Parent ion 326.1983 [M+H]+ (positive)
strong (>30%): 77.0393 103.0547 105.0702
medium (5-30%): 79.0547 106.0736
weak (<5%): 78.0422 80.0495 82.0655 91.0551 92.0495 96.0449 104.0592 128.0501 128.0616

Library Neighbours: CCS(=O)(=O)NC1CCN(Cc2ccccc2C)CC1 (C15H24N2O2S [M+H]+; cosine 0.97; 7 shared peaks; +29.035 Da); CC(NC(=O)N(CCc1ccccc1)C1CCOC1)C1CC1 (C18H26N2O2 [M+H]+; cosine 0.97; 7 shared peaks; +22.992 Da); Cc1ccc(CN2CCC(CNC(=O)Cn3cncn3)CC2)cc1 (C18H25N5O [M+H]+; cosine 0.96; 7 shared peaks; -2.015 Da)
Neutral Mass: 325.1903
Candidate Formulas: C18H23N5O (+2.3 ppm), C18H31NS2 (+3.8 ppm), C16H33Cl2NO (-8.9 ppm), C12H28ClN5O3 (+9.1 ppm), C11H28N5O4P (+9.6 ppm); 21 CHNOPSFCl formulas within 10 ppm
Formula: C18H23N5O
Fragments: 105.0702 C8H9+, 103.0547 C8H7+, 77.0393 C6H5+
Diagnostic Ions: 91.0551 = benzyl/tropylium, 77.0393 = phenyl
Smiles: N(CCc1ccccc1)(C(=O)C1CCc2nnnn2CC1)C1CC1
Name: N-cyclopropyl-N-(2-phenylethyl)-5H,6H,7H,8H,9H-[1,2,3,4]tetrazolo[1,5-a]azepine-7-carboxamide
Instrument: Bruker timsTOF Pro 2
Collision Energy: 60 eV
Ccs: 169.3
